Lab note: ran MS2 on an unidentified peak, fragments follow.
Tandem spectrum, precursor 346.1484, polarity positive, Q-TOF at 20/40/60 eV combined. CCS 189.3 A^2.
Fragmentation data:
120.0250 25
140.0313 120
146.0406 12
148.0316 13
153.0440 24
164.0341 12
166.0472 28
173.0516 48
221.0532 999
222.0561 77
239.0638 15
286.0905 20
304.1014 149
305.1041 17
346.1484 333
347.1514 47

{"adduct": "[M+H]+", "formula": "C17H17F2N5O", "smiles": "Cc1cn(-c2c(F)cccc2F)nc1C(=O)Nc1cnn(C(C)C)c1"}
